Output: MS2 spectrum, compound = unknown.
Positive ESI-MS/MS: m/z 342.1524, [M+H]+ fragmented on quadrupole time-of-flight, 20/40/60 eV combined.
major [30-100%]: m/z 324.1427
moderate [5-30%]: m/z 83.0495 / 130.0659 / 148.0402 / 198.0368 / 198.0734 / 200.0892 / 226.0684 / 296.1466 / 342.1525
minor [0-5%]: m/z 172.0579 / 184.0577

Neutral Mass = 341.1439
Precursor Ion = C17H22F2NO4+
Fragments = 324.1427 C17H20F2NO3+; 296.1466 C16H20F2NO2+; 198.0368 C9H6F2NO2+
Neutral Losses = H2O (water) to 324.1427, CH2O2 (formic acid (or H2O + CO)) to 296.1466
Formula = C17H21F2NO4
Rdbe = 7
Groups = carboxylic acid; amide; benzene ring
Smiles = CC(C)(CC(=O)O)CC(=O)N1CCCc2cc(OC(F)F)ccc21
Name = 5-[6-(difluoromethoxy)-1,2,3,4-tetrahydroquinolin-1-yl]-3,3-dimethyl-5-oxopentanoic acid
